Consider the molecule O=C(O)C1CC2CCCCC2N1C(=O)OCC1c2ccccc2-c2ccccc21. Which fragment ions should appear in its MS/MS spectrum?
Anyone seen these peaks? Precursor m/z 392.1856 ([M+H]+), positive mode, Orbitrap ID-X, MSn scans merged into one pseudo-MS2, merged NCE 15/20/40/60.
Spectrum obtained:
major (>30%): 74.024; 170.118; 178.078; 179.086. moderate (5-30%): 79.054; 81.070; 124.112; 152.062; 168.102; 176.062; 177.070; 214.108. minor (<5%): 56.049; 107.085; 150.046; 169.065; 196.097.
